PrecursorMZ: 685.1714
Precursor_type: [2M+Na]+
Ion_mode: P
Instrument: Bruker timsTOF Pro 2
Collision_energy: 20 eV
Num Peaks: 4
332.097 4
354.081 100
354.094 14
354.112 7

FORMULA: C12H15F2N5O2S
RDBE: 7
